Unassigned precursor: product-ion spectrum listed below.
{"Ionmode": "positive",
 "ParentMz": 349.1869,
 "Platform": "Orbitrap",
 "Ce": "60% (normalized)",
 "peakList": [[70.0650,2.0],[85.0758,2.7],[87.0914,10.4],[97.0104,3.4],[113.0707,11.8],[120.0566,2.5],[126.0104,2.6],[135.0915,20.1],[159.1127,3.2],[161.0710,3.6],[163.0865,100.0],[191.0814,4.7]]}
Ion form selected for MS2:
[M+H]+
Neutral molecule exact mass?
348.1798
Exercise: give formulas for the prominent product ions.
163.0865 C9H11N2O+; 135.0915 C8H11N2+; 113.0707 C5H9N2O+
The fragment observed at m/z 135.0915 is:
C8H11N2+
What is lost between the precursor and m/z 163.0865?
C8H14N2O3
Predicted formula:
C17H24N4O4
Equivalents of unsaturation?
8
Report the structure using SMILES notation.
CCOC(=O)N1CCN(C(=O)C2CCc3nn(C)c(=O)cc3C2)CC1
Common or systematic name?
ethyl 4-(2-methyl-3-oxo-2,3,5,6,7,8-hexahydrocinnoline-6-carbonyl)piperazine-1-carboxylate
